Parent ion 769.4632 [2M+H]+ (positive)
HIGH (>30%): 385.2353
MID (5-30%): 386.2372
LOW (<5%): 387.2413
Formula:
C20H28N6O2
Annotate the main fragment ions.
385.2353 C20H29N6O2+
Instrument:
Bruker timsTOF Pro 2
Which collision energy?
20 eV
Collision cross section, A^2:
279.3
